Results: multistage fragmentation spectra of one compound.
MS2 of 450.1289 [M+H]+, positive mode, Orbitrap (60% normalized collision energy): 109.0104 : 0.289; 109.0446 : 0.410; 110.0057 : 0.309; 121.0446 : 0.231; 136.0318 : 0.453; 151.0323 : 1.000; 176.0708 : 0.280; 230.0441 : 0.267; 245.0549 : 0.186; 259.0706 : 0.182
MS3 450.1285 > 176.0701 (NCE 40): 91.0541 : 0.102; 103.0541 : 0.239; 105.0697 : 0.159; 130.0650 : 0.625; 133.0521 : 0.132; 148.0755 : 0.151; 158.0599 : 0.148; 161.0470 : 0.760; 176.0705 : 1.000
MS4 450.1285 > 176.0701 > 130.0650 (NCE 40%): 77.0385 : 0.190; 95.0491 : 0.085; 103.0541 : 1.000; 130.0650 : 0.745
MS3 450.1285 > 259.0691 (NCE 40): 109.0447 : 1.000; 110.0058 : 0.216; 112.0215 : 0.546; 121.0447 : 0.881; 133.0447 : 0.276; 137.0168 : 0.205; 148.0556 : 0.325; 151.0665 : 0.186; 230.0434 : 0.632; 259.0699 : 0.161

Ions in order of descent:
C24H21FN3O3S+ -(C14H11FN2OS)-> C10H10NO2+ -(CH2O2)-> C9H8N+
C24H21FN3O3S+ -(C10H9NO3)-> C14H12FN2S+
Formula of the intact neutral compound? C24H20FN3O3S. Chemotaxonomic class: Isoquinolines and derivatives / Isoquinolones and derivatives. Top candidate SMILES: O=C1NCCc2c(OCC(=O)N3N=C(c4cccs4)CC3c3ccc(F)cc3)cccc21.
